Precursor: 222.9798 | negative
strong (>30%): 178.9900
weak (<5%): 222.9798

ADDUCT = [M-H]-
CANDIDATE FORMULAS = C7H7F2O2PS (-0.7 ppm), C8H7ClF2OS (-1.5 ppm), C10H5ClO4 (-2.5 ppm), C11H6ClFS (+3.6 ppm); 9 CHNOPSFCl formulas within 5 ppm
FORMULA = C10H5ClO4
PRECURSOR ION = C10H4ClO4-
SMILES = O=C(O)c1cc(=O)c2ccc(Cl)cc2o1
INSTRUMENT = Orbitrap ID-X
COLLISION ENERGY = NCE 15%
